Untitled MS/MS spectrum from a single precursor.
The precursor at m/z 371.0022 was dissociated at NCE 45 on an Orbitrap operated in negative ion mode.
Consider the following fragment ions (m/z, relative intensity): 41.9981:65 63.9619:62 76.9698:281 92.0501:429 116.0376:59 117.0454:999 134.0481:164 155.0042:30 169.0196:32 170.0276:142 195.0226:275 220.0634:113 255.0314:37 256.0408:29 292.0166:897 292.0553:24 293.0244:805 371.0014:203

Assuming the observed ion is [M-H]-, M is 371.0022 + 1.0073 = 372.0095 Da.
Formula: C15H14Cl2N2O3S, -2.0 ppm, RDBE 9 (one of 99 candidates at 5 ppm).
Annotated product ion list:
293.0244 C14H11Cl2N2O-, loss of CH2O2S
292.0166 C14H10Cl2N2O-, loss of CH3O2S
195.0226 C8H7N2O2S-, loss of C7H6Cl2O
134.0481 C7H6N2O-, loss of C8H7Cl2O2S
117.0454 C7H5N2-, loss of C8H8Cl2O3S
92.0501 C6H6N-, loss of C9H7Cl2NO3S
76.9698 CHO2S-, loss of C14H12Cl2N2O
These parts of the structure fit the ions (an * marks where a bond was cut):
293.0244 *Nc1ccc(C(=O)NCc2ccc(Cl)cc2Cl)cc1
292.0166 *Nc1ccc(C(=O)NCc2ccc(Cl)cc2Cl)cc1
134.0481 *NC(=O)c1ccc(N*)cc1
92.0501 *Nc1ccc(*)cc1
Taken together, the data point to CS(=O)(=O)Nc1ccc(C(=O)NCc2ccc(Cl)cc2Cl)cc1 (C15H14Cl2N2O3S).
Any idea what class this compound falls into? Benzenoids > Benzene and substituted derivatives > Benzoic acids and derivatives
